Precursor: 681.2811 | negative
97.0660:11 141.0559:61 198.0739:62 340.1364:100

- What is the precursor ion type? [2M-H]-
- Monoisotopic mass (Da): 341.1439
- What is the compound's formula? C17H21F2NO4
- Assigned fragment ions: 340.1364 C17H20F2NO4-; 198.0739 C10H10F2NO-; 141.0559 C7H9O3-; 97.0660 C6H9O-
- Structural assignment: CC(C)(CC(=O)O)CC(=O)N1CCCc2cc(OC(F)F)ccc21
- Instrument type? Bruker timsTOF Pro 2
- Collision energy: 40 eV
- CCS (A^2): 243.5
